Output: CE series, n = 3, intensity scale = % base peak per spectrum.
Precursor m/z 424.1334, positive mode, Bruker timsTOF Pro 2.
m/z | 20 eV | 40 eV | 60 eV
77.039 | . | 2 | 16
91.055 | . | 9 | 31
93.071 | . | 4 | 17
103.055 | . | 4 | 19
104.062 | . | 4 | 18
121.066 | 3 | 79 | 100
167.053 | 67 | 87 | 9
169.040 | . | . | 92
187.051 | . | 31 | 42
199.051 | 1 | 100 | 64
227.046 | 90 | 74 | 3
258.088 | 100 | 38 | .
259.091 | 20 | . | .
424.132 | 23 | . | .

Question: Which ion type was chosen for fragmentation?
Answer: [M+H]+
Question: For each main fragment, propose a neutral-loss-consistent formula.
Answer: 258.088 C13H12N3O3+, 227.046 C12H7N2O3+, 199.051 C11H7N2O2+, 187.051 C10H7N2O2+, 169.040 C10H5N2O+, 167.053 C9H11OS+, 104.062 C8H8+, 103.055 C8H7+
Question: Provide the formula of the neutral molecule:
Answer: C22H21N3O4S
Question: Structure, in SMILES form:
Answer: CC(c1ccc(S(C)=O)cc1)N(C)C(=O)Cn1cnc2c(oc3ccccc32)c1=O
